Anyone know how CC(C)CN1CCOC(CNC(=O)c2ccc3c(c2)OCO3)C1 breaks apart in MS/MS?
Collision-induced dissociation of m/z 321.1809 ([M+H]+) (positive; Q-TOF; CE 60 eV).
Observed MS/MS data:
121.029(100) (C7H5O2+), 149.024(94) (C8H5O3+)
65.039(15) (C5H5+)
Ion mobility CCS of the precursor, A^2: 183.3
